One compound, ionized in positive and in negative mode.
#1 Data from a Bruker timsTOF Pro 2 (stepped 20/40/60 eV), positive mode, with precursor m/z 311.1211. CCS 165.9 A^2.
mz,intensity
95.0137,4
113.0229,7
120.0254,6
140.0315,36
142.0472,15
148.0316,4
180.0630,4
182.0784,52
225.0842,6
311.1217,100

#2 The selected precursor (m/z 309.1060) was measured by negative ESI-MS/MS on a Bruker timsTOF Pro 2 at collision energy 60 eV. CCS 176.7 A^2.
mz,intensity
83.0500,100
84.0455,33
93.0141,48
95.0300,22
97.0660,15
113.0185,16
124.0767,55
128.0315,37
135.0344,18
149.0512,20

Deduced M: 310.1138 from 311.1211 as [M+H]+; 310.1133 from 309.1060 as [M-H]-.
formula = C15H16F2N2O3
fragments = from the [M+H]+ precursor, 225.0842 C11H11F2N2O+; 182.0784 C10H10F2N+; 142.0472 C7H6F2N+; 140.0315 C7H4F2N+; 113.0229 C5H5O3+
smiles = O=C(O)C1(C(=O)NC2CCN(c3c(F)cccc3F)C2)CC1
